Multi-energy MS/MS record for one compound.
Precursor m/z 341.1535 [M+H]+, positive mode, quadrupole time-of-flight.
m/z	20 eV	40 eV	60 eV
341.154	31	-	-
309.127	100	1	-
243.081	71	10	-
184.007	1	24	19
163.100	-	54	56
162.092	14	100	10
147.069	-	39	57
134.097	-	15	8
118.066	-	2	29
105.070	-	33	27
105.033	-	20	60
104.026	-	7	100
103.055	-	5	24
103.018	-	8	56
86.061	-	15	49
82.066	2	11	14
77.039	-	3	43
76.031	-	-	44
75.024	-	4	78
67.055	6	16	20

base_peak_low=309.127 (C15H21N2O3S+); base_peak_high=104.026 (C7H4O+)
Which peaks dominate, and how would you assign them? 309.127 C15H21N2O3S+, 243.081 C10H15N2O3S+, 184.007 C7H6NO3S+, 163.100 C10H13NO+, 162.092 C10H12NO+, 147.069 C9H9NO+, 134.097 C9H12N+, 118.066 C8H8N+
Which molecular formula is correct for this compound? C16H24N2O4S
Proposed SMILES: CCN(C)C(=O)c1cccc(S(=O)(=O)NC2CCC2COC)c1
